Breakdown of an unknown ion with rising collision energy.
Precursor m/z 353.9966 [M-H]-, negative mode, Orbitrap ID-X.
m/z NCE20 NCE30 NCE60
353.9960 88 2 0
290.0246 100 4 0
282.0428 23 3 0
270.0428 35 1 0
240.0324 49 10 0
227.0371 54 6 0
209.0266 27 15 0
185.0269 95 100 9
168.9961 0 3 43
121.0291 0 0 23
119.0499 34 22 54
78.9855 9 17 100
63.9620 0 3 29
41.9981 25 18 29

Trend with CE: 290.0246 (C11H13ClNO4S-) dominant early, 78.9855 (CH3O2S-) dominant late.
Q: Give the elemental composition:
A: C12H15Cl2NO5S
Q: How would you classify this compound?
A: Benzenoids > Benzene and substituted derivatives > Benzenesulfonyl compounds
Q: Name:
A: thiamphenicol
Q: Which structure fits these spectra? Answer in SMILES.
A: CS(=O)(=O)c1ccc(C(O)C(CO)NC(=O)C(Cl)Cl)cc1
